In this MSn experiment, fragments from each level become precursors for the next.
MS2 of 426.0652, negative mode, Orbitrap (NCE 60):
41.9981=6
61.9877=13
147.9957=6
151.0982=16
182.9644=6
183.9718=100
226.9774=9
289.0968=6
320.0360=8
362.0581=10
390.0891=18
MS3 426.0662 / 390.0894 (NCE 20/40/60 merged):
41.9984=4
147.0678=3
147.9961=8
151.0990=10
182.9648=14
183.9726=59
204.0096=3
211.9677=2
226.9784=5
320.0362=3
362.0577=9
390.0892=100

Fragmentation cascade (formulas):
C18H19Cl3N5O-, minus ClH gives C18H18Cl2N5O-
1. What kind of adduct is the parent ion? [M+Cl]-
2. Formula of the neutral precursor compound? C18H19Cl2N5O
3. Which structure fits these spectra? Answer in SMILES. CCn1cnnc1C1CCN(C(=O)c2cc3c(Cl)c(Cl)ccc3[nH]2)CC1
